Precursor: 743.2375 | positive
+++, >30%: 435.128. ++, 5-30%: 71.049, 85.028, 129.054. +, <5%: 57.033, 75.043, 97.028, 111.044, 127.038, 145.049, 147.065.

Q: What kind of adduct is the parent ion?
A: [M+H]+
Q: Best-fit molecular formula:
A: C33H42O19
Q: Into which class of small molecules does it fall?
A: Flavonoids / Flavonoid glycosides
Q: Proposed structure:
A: OCCOc1cc(-c2oc3cc(OCCO)cc(O)c3c(=O)c2OC2OC(COC3OC(C)C(O)C(O)C3O)C(O)C(O)C2O)ccc1OCCO
Q: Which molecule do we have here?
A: Troxerutin
Q: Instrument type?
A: Orbitrap ID-X
Q: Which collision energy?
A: NCE 20%
